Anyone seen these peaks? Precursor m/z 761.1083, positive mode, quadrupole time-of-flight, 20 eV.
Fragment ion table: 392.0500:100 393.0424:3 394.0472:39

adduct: [2M+Na]+
neutral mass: 369.0604
formula: C15H11ClF3N5O
